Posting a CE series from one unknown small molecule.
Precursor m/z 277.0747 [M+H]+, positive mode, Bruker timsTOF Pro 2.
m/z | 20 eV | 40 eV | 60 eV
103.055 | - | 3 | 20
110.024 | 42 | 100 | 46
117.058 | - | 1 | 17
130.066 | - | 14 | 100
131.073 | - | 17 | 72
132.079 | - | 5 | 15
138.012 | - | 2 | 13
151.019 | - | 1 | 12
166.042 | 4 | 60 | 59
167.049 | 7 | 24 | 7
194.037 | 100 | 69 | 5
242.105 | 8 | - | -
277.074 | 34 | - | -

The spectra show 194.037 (C10H9ClNO+) as the strongest signal at low energy, with 130.066 (C9H8N+) taking its place at high energy.
1. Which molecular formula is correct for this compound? C14H13ClN2O2
2. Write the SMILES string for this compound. Cc1cc(C(=O)N2CCCc3cccc(Cl)c32)no1
3. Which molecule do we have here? 8-chloro-1-(5-methyl-1,2-oxazole-3-carbonyl)-1,2,3,4-tetrahydroquinoline
